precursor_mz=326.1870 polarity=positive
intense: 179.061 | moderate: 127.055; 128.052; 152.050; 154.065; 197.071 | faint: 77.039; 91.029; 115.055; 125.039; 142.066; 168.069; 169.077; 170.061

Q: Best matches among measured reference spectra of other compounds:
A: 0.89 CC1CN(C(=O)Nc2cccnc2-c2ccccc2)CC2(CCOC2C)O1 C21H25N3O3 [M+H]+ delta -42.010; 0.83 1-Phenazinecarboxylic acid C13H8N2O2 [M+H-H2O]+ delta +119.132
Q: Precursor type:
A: [M+H]+
Q: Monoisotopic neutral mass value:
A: 325.1790
Q: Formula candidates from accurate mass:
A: C19H23N3O2 (+2.1 ppm), C9H24FN9OS (-3.5 ppm), C12H28N3O5P (+9.4 ppm); 27 CHNOPSFCl formulas within 10 ppm
Q: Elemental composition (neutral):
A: C19H23N3O2
Q: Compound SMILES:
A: CC1CN(C(=O)Nc2cccnc2-c2ccccc2)CC(C)(C)O1
Q: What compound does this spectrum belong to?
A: 2,2,6-trimethyl-N-(2-phenylpyridin-3-yl)morpholine-4-carboxamide
Q: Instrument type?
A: Bruker timsTOF Pro 2
Q: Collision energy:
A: 60 eV
Q: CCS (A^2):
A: 181.7
